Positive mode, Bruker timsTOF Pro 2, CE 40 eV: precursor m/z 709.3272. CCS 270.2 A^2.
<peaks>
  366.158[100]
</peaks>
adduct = [2M+Na]+
formula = C22H21N3O
fragments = 366.158 C22H21N3NaO+
